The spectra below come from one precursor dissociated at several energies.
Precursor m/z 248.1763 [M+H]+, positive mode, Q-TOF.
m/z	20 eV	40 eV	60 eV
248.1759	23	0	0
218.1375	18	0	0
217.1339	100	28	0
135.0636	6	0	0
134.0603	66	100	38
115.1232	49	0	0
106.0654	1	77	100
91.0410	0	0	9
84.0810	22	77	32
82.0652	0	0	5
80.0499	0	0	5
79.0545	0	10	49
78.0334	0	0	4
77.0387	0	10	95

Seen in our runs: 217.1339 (C13H17N2O+) tops the low-energy scan, 106.0654 (C7H8N+) tops the high-energy scan.
fragments	217.1339 C13H17N2O+, 134.0603 C8H8NO+, 115.1232 C6H15N2+, 106.0654 C7H8N+, 84.0810 C5H10N+, 79.0545 C6H7+, 77.0387 C6H5+
formula	C14H21N3O
smiles	CNCC1CCCN1C(=O)Cc1ccc(C)nc1
